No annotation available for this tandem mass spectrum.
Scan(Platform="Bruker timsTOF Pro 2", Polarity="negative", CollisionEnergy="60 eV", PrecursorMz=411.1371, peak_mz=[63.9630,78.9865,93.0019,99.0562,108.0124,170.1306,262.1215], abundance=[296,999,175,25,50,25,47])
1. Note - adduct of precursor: [M-H]-
2. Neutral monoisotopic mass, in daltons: 412.1450
3. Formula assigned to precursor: C14H27N4O6S2-
4. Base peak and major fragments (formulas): 262.1215 C10H20N3O3S-, 108.0124 C2H6NO2S-, 93.0019 C2H5O2S-, 78.9865 CH3O2S-, 63.9630 O2S-
5. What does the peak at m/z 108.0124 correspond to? C2H6NO2S-
6. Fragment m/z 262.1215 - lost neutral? C4H7NO3S
7. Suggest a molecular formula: C14H28N4O6S2
8. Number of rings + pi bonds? 3
9. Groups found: amide; sulfonamide; pyrrolidine
10. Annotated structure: CCS(=O)(=O)NCC(=O)N1CCCC1CN(C)C(=O)CN(C)S(C)(=O)=O
